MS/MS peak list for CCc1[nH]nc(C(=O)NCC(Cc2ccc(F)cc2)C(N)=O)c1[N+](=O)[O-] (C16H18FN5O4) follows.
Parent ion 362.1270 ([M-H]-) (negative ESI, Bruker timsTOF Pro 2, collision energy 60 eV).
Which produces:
INTERMEDIATE (5-30%): [85.0049; 110.0494; 122.0360 [C5H4N3O-]; 125.0236]
DOMINANT (above 30% of base peak): [140.0467 [C5H6N3O2-]]
